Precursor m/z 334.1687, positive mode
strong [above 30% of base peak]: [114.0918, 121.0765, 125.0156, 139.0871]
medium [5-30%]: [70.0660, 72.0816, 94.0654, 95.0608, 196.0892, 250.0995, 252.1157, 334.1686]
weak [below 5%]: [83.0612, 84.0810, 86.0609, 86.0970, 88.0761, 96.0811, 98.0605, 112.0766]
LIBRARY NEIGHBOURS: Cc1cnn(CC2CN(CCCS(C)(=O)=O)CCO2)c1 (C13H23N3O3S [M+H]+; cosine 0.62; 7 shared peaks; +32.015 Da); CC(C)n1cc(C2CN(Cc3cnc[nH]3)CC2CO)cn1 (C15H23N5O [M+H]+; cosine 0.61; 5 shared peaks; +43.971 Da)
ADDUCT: [M+H]+
NEUTRAL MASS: 333.1608
FORMULA: C18H24ClN3O
FRAGMENTS: 252.1157 C14H19ClNO+; 139.0871 C7H11N2O+; 125.0156 C7H6Cl+; 121.0765 C7H9N2+; 114.0918 C6H12NO+
NAME: 4-[3-(4-chlorophenyl)propyl]-2-[(4-methyl-1H-pyrazol-1-yl)methyl]morpholine
SMILES: n1(CC2CN(CCCc3ccc(Cl)cc3)CCO2)cc(C)cn1
INSTRUMENT: Bruker timsTOF Pro 2
COLLISION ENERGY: 40 eV
CCS: 172.9
